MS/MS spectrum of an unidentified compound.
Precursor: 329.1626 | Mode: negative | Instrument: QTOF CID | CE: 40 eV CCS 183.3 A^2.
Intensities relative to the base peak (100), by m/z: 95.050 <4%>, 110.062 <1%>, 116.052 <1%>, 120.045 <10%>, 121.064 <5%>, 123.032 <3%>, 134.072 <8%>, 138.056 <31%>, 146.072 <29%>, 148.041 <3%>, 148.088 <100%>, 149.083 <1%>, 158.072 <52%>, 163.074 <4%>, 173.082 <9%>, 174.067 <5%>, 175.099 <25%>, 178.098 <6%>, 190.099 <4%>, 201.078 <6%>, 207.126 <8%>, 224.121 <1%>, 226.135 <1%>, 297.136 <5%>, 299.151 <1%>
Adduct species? [M-H]-. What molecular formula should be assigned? C17H22N4O3. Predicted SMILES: CCc1occc1C(=O)N1CC(OC)CC1c1nc(C2CC2)n[nH]1.
